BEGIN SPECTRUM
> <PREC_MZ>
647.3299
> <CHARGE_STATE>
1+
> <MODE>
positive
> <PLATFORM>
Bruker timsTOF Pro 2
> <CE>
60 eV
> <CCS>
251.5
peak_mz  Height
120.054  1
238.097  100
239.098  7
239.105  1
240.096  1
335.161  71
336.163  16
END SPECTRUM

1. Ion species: [2M+Na]+
2. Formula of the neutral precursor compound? C16H20N6O
3. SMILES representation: Cc1ccc(C#N)c(N2CCCC(O)(Cc3nncn3C)C2)n1
